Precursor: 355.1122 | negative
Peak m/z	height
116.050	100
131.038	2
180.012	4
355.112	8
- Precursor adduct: [M-H]-
- Give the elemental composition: C19H20N2O3S
- Contained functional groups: methoxy, nitrile, sulfonamide, benzene ring, pyrrolidine
- Output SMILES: c1ccc(C2CCCN2S(=O)(=O)Cc2ccc(C#N)cc2)cc1OC
- Name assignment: 4-({[2-(3-methoxyphenyl)pyrrolidin-1-yl]sulfonyl}methyl)benzonitrile
- Instrument: Bruker timsTOF Pro 2
- Collision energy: 20/40/60 eV combined
- CCS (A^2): 190.6
